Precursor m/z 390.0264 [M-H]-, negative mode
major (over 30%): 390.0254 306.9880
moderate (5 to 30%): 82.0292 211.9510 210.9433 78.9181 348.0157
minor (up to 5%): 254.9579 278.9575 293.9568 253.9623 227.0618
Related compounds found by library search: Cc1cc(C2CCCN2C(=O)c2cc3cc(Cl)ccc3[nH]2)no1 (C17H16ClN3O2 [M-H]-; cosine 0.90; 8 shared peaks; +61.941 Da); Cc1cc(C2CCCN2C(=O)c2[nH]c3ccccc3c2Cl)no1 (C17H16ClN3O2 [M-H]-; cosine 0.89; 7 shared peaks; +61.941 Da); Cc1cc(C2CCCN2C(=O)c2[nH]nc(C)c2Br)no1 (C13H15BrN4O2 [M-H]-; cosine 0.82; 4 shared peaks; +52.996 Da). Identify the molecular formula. C17H15BrFN3O2. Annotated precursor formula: C17H14BrFN3O2-. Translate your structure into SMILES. c1c(Br)cc2[nH]c(C(=O)N3CCCC3c3cc(C)on3)cc2c1F. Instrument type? Bruker timsTOF Pro 2. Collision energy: 20/40/60 eV combined. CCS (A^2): 182.9.
